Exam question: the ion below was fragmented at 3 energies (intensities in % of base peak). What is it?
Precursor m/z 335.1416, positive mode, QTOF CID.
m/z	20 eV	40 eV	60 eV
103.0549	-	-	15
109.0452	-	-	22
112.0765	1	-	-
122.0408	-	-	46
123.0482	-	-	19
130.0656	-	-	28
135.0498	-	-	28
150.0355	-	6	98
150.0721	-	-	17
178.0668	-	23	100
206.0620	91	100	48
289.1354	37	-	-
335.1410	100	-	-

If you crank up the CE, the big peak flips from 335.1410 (C17H20FN2O4+) to 178.0668 (C10H9FNO+).
{"adduct": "[M+H]+", "fragments": "289.1354 C16H18FN2O2+, 206.0620 C11H9FNO2+, 178.0668 C10H9FNO+, 150.0721 C9H9FN+, 150.0355 C8H5FNO+, 135.0498 C8H6FN+, 130.0656 C9H8N+, 123.0482 C7H6FN+", "formula": "C17H19FN2O4", "smiles": "CC1(C(=O)O)CCN(C(=O)c2cc(N3CCCC3=O)ccc2F)C1"}
